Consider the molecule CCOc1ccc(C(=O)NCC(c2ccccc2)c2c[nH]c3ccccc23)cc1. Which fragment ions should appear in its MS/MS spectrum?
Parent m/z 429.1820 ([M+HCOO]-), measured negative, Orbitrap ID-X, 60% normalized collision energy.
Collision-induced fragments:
{"mzs": [41.998, 44.998, 61.988, 116.050, 128.049, 148.039, 164.070, 204.080, 205.088, 206.096, 220.075], "intensities": [93, 100, 2, 7, 23, 3, 33, 2, 34, 13, 3]}
